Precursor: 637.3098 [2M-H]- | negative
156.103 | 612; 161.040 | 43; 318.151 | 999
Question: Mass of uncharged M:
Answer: 319.1584
Question: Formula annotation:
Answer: C18H22FNO3
Question: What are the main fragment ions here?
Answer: 318.151 C18H21FNO3-, 161.040 C10H6FO-, 156.103 C8H14NO2-
Question: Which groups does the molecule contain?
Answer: carboxylic acid; amide; benzene ring; piperidine; aryl fluoride
Question: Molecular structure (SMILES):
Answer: O=C(O)CCC1CCCN(C(=O)CC=Cc2ccc(F)cc2)C1
Question: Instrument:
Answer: Bruker timsTOF Pro 2
Question: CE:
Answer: 20/40/60 eV combined
Question: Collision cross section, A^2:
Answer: 248.8
